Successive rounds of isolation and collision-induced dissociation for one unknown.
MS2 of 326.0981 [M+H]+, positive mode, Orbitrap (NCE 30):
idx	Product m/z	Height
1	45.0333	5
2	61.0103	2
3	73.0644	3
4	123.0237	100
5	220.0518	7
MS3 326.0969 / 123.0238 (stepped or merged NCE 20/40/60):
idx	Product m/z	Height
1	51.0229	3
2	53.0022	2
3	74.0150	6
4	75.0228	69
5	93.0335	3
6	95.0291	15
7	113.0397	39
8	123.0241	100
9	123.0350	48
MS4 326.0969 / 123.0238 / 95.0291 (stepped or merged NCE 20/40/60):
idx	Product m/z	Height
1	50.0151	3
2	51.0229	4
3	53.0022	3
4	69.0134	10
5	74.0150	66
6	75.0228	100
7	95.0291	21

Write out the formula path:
C14H17FN3O3S+, minus C7H13N3O2S gives C7H4FO+, minus CO gives C6H4F+
Formula	C14H16FN3O3S
Smiles	CCOCCSc1nnc(CNC(=O)c2ccc(F)cc2)o1
